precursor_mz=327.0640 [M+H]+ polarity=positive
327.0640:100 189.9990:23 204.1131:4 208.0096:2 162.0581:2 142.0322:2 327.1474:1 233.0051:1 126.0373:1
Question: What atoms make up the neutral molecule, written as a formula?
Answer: C11H16F2N2O3S2
Question: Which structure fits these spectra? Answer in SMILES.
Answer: Cc1ncsc1CCS(=O)(=O)NC(=O)C(C)C(C)(F)F
Question: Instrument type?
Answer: Orbitrap ID-X
Question: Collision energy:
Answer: 15% (normalized)
